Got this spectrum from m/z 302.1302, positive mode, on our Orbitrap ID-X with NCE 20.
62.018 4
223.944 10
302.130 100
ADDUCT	[M+H]+
FORMULA	C16H16FN3O2
PRECURSOR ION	C16H17FN3O2+
